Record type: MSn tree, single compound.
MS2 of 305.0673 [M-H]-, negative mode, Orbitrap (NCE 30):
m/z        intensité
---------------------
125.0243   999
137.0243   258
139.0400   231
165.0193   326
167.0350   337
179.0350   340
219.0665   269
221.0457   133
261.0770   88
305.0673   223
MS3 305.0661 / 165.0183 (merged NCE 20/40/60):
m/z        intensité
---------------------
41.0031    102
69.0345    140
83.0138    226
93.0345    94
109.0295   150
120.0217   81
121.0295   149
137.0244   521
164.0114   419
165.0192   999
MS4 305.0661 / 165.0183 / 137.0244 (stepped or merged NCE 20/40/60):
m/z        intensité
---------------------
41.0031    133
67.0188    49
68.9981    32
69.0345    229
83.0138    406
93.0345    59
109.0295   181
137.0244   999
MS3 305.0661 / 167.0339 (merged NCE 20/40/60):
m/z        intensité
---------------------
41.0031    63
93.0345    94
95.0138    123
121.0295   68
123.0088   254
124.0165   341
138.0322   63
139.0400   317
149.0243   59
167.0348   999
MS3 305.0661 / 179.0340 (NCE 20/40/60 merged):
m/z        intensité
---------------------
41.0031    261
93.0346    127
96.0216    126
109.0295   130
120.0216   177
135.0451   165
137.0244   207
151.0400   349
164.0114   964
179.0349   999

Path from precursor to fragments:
C15H13O7-, minus C7H8O3 gives C8H5O4-, minus CO gives C7H5O3-
C15H13O7-, minus C7H6O3 gives C8H7O4-
C15H13O7-, minus C6H6O3 gives C9H7O4-
Question: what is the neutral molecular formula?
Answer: C15H14O7
Question: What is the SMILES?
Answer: Oc1cc(O)c2c(c1)OC(c1cc(O)c(O)c(O)c1)C(O)C2
Question: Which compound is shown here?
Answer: (+)-Gallocatechin
Question: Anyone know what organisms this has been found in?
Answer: Camellia sinensis, Vitis vinifera, Acacia mearnsii and others
